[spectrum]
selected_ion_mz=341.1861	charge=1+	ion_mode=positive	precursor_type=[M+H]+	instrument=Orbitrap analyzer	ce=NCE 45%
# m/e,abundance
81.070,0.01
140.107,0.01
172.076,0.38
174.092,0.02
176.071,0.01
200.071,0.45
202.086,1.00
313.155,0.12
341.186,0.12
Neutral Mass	340.1787
Precursor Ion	C20H25N2O3+
Fragments	313.155 C18H21N2O3+; 202.086 C12H12NO2+; 200.071 C12H10NO2+; 172.076 C11H10NO+
Formula	C20H24N2O3
Smiles	COc1ccc2nc(C)c(C(=O)N3CCOCC4(CCC4)C3)cc2c1
